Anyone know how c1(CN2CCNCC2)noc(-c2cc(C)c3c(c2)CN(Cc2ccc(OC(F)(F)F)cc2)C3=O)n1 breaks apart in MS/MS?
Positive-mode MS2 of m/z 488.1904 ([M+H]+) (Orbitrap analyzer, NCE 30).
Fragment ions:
99.092:100[C5H11N2+] 70.065:6[C4H8N+] 56.049:5[C3H6N+] 97.076:2[C5H9N2+]
